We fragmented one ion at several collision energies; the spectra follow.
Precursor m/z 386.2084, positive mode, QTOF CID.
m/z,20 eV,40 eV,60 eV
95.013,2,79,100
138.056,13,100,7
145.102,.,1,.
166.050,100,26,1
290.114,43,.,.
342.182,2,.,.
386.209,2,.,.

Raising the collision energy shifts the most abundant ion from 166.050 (C8H8NO3+) to 95.013 (C5H3O2+).
ADDUCT: [M+H]+
FORMULA: C21H27N3O4
SMILES: CC1CCC(Oc2cc(CNC(=O)CN(C)C(=O)c3ccco3)ccn2)CC1
NAME: 2-[1-(furan-2-yl)-N-methylformamido]-N-({2-[(4-methylcyclohexyl)oxy]pyridin-4-yl}methyl)acetamide
